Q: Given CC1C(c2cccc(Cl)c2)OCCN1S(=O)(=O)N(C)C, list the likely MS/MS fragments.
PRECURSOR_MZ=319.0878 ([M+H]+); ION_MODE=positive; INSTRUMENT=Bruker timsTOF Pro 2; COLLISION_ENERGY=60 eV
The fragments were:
**over 30%** 115.055 [C9H7+], 116.062 [C9H8+], 125.016, 144.081 [C10H10N+], 130.066 [C9H8N+]
**5 to 30%** 164.027 [C9H7ClN+], 108.012 [C2H6NO2S+], 103.055 [C8H7+], 89.040 [C7H5+], 156.081 [C11H10N+], 91.055 [C7H7+], 178.043 [C10H9ClN+]
